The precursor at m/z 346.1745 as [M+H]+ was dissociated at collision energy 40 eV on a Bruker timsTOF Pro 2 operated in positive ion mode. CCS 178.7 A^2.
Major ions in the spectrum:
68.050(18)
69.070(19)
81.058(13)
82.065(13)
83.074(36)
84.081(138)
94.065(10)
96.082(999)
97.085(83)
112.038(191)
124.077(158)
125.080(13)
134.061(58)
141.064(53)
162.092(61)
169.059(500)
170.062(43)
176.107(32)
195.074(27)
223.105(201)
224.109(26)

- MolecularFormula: C16H22F3N3O2
- Proposed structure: COc1cccc(NC2CCN(CC(=O)NCC(F)(F)F)CC2)c1
